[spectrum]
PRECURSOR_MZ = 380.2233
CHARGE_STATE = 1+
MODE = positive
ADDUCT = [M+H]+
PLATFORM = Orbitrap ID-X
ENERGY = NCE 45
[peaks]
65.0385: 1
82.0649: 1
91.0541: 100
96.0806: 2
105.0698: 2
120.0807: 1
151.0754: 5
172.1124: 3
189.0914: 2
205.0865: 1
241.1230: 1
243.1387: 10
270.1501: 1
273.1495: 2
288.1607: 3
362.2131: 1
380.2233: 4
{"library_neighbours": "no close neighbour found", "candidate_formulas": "C18H35Cl2N3O (+0.8 ppm), C22H26FN5 (-3.2 ppm), C24H29NO3 (+3.4 ppm), C19H35F2NS2 (-4.9 ppm); 20 CHNOPSFCl formulas within 5 ppm", "formula": "C24H29NO3", "precursor_ion": "C24H30NO3+", "fragments": "288.1607 C17H22NO3+, 243.1387 C16H19O2+, 172.1124 C12H14N+, 151.0754 C9H11O2+, 91.0541 C7H7+", "class": "Organoheterocyclic compounds > Piperidines > Benzylpiperidines", "groups": "ketone; methoxy; tertiary amine; benzene ring; piperidine", "name": "donepezil", "smiles": "COc1cc2c(cc1OC)C(=O)C(CC1CCN(Cc3ccccc3)CC1)C2"}
